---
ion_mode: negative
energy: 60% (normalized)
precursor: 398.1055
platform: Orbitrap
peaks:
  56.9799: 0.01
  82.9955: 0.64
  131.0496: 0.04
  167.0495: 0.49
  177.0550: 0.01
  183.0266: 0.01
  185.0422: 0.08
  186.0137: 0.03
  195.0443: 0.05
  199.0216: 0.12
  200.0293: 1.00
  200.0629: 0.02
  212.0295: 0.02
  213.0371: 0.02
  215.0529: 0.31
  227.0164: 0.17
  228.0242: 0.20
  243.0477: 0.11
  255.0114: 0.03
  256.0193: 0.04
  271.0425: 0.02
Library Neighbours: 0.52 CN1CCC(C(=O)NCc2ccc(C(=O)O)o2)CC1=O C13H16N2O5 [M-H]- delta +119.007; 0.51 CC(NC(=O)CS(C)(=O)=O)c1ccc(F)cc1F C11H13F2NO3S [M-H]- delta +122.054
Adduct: [M-H]-
Neutral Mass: 399.1140
Formula: C21H21NO5S
Fragments: 256.0193 C14H8O3S-; 255.0114 C14H7O3S-; 243.0477 C14H11O2S-; 228.0242 C13H8O2S-; 227.0164 C13H7O2S-; 215.0529 C13H11OS-; 131.0496 C9H7O-; 82.9955 C4H3S-
Smiles: COc1cccc(C2C(C(=O)c3cccs3)=C(O)C(=O)N2CC2CCCO2)c1
